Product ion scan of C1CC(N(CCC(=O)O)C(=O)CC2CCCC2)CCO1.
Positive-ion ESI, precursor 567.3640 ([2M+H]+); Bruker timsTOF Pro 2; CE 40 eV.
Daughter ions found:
174.113[100%]|284.186[47%]|90.056[8%]|156.103[6%]|266.177[5%]
CCS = 231.5
